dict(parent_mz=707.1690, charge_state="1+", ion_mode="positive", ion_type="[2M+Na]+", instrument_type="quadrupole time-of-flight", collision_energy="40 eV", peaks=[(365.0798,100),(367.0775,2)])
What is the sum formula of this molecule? C15H14N6O2S
